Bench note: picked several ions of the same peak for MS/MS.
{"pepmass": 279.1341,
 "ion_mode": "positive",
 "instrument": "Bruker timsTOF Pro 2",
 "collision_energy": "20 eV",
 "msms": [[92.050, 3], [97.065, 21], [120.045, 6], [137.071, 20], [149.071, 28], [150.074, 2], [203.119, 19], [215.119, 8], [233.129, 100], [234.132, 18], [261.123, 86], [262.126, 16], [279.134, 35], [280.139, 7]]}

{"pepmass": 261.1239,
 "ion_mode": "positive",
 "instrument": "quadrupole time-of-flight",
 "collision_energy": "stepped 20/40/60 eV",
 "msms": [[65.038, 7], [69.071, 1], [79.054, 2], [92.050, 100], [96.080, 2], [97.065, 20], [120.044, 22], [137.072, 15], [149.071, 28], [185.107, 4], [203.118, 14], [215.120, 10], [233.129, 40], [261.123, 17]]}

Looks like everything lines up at 278.1268 from 279.1341 as [M+H]+; 278.1272 from 261.1239 as [M+H-H2O]+ neutral.
FORMULA	C14H18N2O4
FRAGMENTS	from the [M+H-H2O]+ precursor, 233.129 C13H17N2O2+, 149.071 C8H9N2O+, 120.044 C7H6NO+, 97.065 C6H9O+, 92.050 C6H6N+
SMILES	Cc1cccc(C(=O)NCC2(C(=O)O)CCOCC2)n1
